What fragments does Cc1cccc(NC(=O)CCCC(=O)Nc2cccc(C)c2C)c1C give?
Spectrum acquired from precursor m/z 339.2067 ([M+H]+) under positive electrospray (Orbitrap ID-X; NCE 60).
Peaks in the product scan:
big peaks (over 30%): 190.1226 [C12H16NO+] / 148.0755 [C9H10NO+]
mid-size peaks (5 to 30%): 91.0539 [C7H7+] / 105.0695 [C8H9+] / 122.0962 [C8H12N+] / 120.0805 [C8H10N+] / 123.0801 / 135.0437
